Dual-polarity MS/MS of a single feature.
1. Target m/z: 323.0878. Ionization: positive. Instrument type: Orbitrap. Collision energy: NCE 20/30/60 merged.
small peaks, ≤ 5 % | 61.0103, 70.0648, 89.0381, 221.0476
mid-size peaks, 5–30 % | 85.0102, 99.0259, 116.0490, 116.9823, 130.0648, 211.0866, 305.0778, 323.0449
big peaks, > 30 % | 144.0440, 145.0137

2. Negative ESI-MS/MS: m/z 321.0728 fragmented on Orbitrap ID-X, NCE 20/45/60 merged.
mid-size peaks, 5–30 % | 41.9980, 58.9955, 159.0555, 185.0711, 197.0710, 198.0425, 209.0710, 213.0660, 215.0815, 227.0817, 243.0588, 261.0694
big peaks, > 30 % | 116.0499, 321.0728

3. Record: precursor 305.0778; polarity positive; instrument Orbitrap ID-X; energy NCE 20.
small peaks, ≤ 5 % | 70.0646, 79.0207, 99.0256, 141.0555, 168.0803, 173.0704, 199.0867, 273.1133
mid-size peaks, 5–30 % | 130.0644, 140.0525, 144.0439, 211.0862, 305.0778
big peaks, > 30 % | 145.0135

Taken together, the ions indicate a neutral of 322.0805 from 323.0878 as [M+H]+; 322.0801 from 321.0728 as [M-H]-; 322.0811 from 305.0778 as [M+H-H2O]+.
{"formula": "C15H18N2O2S2", "fragments": "from the [M+H-H2O]+ precursor, 211.0862 C13H11N2O+, 173.0704 C10H9N2O+, 145.0135 C6H9S2+, 144.0439 C9H6NO+, 140.0525 C7H10NS+", "smiles": "O=C(NCC1(O)CSCCSC1)c1cc2ccccc2[nH]1"}
